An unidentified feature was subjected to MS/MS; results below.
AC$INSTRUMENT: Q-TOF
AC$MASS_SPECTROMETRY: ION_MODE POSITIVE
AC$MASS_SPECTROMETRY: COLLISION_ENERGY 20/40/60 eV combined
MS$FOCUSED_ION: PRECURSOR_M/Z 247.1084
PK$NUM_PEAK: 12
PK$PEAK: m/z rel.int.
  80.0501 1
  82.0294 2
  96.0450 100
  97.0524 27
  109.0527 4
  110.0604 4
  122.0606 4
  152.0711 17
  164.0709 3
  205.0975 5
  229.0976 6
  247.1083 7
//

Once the [M+H]+ adduct is accounted for, M = 247.1084 - 1.0073 = 246.1011 Da.
Mass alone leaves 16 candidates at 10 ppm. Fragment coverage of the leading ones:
C13H14N2O3 +2.8 ppm, 100%
C8H15ClN6O +6.2 ppm, 100%
C7H15N6O2P +7.0 ppm, 100%
Parsimony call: C13H14N2O3 (+2.8 ppm, RDBE 8) beats C8H15ClN6O, which covers the fragments equally but needs more heteroatom kinds.
Reading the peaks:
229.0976 C13H13N2O2+, loss of water (H2O)
205.0975 C11H13N2O2+, loss of ketene (C2H2O)
152.0711 C8H10NO2+, loss of C5H5NO
110.0604 C6H8NO+, loss of C7H7NO2
109.0527 C6H7NO+, loss of C7H8NO2
97.0524 C5H7NO+, loss of C8H8NO2
96.0450 C5H6NO+, loss of C8H9NO2
Q: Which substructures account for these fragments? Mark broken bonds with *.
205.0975 *Nc1ccc(OCc2ncc(C)o2)cc1
152.0711 *Oc1ccc(NC(C)=O)cc1
110.0604 *Nc1ccc(O*)cc1
109.0527 *Nc1ccc(O*)cc1
Formula C13H14N2O3 - structure CC(=O)Nc1ccc(OCc2ncc(C)o2)cc1.
